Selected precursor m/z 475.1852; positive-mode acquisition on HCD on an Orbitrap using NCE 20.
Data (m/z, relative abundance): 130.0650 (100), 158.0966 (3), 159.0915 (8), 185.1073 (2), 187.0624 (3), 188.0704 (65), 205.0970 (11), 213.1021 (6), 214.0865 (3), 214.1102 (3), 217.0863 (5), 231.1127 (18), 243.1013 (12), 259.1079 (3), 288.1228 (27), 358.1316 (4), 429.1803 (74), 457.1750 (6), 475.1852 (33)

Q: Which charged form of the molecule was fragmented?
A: [M+H]+
Q: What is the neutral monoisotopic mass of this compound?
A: 474.1791
Q: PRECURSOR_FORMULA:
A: C27H27N2O6+
Q: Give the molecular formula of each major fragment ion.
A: 429.1803 C26H25N2O4+; 188.0704 C11H10NO2+; 130.0650 C9H8N+
Q: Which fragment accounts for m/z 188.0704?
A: C11H10NO2+
Q: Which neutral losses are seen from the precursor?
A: CH2O2 (formic acid (or H2O + CO)) to 429.1803
Q: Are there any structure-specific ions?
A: 159.0915 = tryptophan immonium; 130.0650 = indolylmethyl (quinolinium)
Q: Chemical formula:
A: C27H26N2O6
Q: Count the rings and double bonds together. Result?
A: 16
Q: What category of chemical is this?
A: Organic acids and derivatives > Carboxylic acids and derivatives
Q: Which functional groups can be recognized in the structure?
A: carboxylic acid; amide; benzene ring; indole
Q: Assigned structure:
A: CC(Oc1ccc2c3c(c(=O)oc2c1)CCCC3)C(=O)NC(Cc1c[nH]c2ccccc12)C(=O)O
